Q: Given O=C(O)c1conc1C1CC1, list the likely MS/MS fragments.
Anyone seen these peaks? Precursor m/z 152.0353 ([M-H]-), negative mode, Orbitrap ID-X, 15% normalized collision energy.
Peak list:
mz,intensity,formula
41.003,100,
68.014,29,C3H2NO-
84.993,18,
152.036,9,C7H6NO3-
